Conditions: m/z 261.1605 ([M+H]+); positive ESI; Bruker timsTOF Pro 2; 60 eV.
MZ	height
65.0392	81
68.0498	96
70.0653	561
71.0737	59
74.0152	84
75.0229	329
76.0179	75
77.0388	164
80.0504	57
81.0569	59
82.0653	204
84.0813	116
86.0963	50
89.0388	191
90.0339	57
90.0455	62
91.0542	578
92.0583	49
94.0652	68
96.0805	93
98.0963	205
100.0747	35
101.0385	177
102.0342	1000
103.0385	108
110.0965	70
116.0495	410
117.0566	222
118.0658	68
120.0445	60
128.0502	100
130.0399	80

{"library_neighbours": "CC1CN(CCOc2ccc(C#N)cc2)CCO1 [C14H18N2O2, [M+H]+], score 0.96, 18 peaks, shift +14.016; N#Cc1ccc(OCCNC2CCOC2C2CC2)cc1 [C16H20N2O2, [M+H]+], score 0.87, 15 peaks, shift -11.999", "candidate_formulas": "C8H20N8S (+0.2 ppm), C12H21FN2O3 (-1.5 ppm), C15H20N2O2 (+2.9 ppm), C13H25O3P (-3.5 ppm), C10H21ClN6 (+6.2 ppm); 8 CHNOPSFCl formulas within 10 ppm", "formula": "C15H20N2O2", "fragments": "102.0342 C7H4N+; 91.0542 C7H7+; 70.0653 C4H8N+", "smiles": "CC1CN(CCOc2ccc(C#N)cc2)CC(C)O1"}
